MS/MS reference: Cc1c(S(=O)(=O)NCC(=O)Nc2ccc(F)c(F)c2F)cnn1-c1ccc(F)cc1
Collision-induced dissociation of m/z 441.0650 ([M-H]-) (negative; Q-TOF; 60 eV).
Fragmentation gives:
86.004:10;106.010:20 "C6HFN-";114.035:6;126.017:7;134.042:52;146.023:100 "C6H3F3N-";154.012:42;159.037:9 "C9H4FN2-";162.036:5;165.047:7 "C8H6FN2O-";175.068:56 "C10H8FN2-";181.022:5 "C8H3F2N2O-";213.015:5;254.040:6 "C10H9FN3O2S-"
